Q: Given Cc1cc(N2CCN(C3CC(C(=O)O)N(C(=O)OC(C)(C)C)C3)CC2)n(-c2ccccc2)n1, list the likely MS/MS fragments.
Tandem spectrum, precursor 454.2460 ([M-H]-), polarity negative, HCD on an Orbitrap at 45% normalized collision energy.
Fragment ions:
mz,intensity,formula
57.0340,91,C3H5O-
66.0343,656,C4H4N-
73.0652,183,C4H9O-
110.0240,63,
169.0973,51,
172.0871,28,
186.1027,83,
241.1448,172,
310.2026,73,
352.1765,59,C19H22N5O2-
354.1922,999,C19H24N5O2-
